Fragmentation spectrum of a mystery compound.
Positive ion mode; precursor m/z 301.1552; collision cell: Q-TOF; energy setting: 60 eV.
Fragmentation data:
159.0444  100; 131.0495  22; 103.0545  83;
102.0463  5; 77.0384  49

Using [M+H]+, the arithmetic 301.1552 - 1.0073 gives 300.1479 Da for M.
Tolerance 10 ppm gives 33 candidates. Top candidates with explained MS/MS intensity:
C10H20N8OS -0.5 ppm, 61%
C17H20N2O3 +1.8 ppm, 100%
C11H21N6O2P +5.2 ppm, 61%
C10H17FN8O2 +6.9 ppm, 61%
C15H19F3N2O +9.9 ppm, 61%
Fragment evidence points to C17H20N2O3; deviation +1.8 ppm, 9 rings plus double bonds.
Proposed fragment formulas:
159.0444 C10H7O2+, loss of C7H14N2O
131.0495 C9H7O+, loss of C8H14N2O2
103.0545 C8H7+, loss of C9H14N2O3
102.0463 C8H6+, loss of C9H15N2O3
77.0384 C6H5+, loss of C11H16N2O3; phenyl
Here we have (4aS,7aR)-4-methyl-6-(2-methyl-1-benzofuran-3-carbonyl)-octahydropyrrolo[3,4-b][1,4]oxazine, C17H20N2O3, whose SMILES is c12ccccc1c(C(=O)N1CC3OCCN(C)C3C1)c(C)o2.
Heads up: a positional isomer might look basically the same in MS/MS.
